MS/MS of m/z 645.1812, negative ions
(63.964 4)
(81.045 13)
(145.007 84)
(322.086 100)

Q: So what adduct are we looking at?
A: [2M-H]-
Q: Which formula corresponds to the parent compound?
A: C14H17N3O4S
Q: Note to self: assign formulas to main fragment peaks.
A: 145.007 C4H5N2O2S-, 81.045 C4H5N2-, 63.964 O2S-
Q: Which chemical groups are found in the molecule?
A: carboxylic acid, aniline nitrogen, sulfonamide, benzene ring, imidazole
Q: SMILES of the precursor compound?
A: Cn1cnc(S(=O)(=O)Nc2ccc(C(C)(C)C(=O)O)cc2)c1
Q: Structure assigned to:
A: 2-methyl-2-[4-(1-methyl-1H-imidazole-4-sulfonamido)phenyl]propanoic acid
Q: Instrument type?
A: Bruker timsTOF Pro 2
Q: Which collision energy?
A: 20/40/60 eV combined
Q: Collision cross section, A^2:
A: 237.8
